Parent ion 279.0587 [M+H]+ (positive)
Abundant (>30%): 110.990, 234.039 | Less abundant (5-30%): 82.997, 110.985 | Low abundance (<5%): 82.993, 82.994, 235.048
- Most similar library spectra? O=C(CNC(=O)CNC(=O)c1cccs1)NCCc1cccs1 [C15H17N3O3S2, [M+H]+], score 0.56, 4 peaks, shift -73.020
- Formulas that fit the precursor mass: C13H11FN2O2S (-4.0 ppm), C10H12ClF5O (+6.3 ppm), C8H9ClF2N6O (+7.1 ppm); 47 CHNOPSFCl formulas within 10 ppm
- Molecular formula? C13H11FN2O2S
- Precursor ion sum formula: C13H12FN2O2S+
- Exercise: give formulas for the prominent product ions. 234.039 C12H9FNOS+, 110.990 C5H3OS+, 82.994 C4H3S+
- Which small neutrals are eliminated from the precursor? CH3NO (formamide (or NH3 + CO)) to 234.039
- Give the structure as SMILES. NC(=O)C(NC(=O)c1ccsc1)c1ccc(F)cc1
- MS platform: Bruker timsTOF Pro 2
- Collision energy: 20/40/60 eV combined
- Collision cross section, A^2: 158.5
